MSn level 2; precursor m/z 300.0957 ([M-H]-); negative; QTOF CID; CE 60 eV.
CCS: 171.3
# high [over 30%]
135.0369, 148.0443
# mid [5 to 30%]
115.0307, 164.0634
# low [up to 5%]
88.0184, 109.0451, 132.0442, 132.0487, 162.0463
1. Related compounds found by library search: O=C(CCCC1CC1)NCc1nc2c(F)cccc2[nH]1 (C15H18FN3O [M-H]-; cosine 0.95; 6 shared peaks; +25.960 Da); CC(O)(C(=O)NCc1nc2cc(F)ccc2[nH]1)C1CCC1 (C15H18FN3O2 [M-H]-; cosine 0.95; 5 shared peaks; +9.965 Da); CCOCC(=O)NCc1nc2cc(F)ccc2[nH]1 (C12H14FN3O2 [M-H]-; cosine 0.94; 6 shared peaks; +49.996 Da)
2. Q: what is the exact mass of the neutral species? 301.1027
3. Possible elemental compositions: C16H13F2N3O (+1.0 ppm), C9H21FN3O3PS (+1.5 ppm), C9H10F3N9 (+6.1 ppm), C10H24ClN3OS2 (-6.5 ppm), C9H18F2N3O4P (+8.9 ppm); 38 CHNOPSFCl formulas within 10 ppm
4. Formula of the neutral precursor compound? C16H13F2N3O
5. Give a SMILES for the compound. O=C(Cc1ccccc1F)NCc1nc2cc(F)ccc2[nH]1
